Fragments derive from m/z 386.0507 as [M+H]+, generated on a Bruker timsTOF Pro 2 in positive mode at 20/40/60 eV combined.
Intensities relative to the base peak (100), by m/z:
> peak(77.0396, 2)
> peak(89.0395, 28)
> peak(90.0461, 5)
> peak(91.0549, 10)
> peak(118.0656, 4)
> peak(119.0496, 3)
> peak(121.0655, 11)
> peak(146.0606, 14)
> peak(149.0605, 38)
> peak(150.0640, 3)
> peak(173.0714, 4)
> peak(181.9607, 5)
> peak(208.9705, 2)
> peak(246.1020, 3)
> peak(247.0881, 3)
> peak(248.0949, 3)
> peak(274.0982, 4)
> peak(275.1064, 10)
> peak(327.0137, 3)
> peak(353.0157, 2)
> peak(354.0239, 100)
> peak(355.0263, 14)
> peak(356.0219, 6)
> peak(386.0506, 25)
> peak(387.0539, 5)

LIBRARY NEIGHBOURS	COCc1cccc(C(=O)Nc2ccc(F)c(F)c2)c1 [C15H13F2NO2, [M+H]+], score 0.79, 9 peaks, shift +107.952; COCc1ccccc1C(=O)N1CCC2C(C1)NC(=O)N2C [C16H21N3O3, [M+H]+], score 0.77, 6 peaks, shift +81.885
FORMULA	C18H16BrN3O2
DIAGNOSTIC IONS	91.0549 = benzyl/tropylium
SMILES	COCc1cccc(C(=O)Nc2cnn(-c3ccccc3Br)c2)c1
